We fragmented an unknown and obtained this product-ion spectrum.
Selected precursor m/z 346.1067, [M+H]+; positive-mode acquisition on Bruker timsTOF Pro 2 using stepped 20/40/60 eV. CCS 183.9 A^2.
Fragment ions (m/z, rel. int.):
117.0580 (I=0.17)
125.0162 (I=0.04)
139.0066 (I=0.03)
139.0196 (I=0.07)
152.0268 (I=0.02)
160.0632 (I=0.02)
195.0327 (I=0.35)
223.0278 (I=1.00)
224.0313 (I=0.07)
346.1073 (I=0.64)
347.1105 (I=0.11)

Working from [M+H]+: M = 346.1067 - 1.0073 = 345.0994 Da.
Against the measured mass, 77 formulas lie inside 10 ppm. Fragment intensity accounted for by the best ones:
C13H19N3O6S -0.1 ppm, 94%
C16H16ClN5O2 +0.5 ppm, 94%
C15H16N5O3P +1.0 ppm, 94%
C14H12FN7O3 +2.5 ppm, 94%
C11H17Cl2N9 +3.0 ppm, 94%
The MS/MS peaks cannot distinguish C16H16ClN5O2 from C11H17Cl2N9. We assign C16H16ClN5O2 (+0.5 ppm error, RDBE 11).
Top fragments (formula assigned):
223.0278 C10H8ClN2O2+, loss of C6H9N3
195.0327 C9H8ClN2O+, loss of C7H9N3O
125.0162 C7H6Cl+, loss of C9H11N5O2; chlorobenzyl
117.0580 C8H7N+, loss of C8H10ClN4O2
Assign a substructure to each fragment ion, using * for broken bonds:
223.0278 *C(=O)c1cc(N2CCNC2=O)ccc1Cl
195.0327 *c1cc(N2CCNC2=O)ccc1Cl
Annotated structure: 1-(4-chloro-3-{2H,4H,5H,6H,7H-pyrazolo[4,3-b]pyridine-4-carbonyl}phenyl)imidazolidin-2-one (C16H16ClN5O2), O=C1NCCN1c1ccc(Cl)c(C(=O)N2CCCc3n[nH]cc32)c1
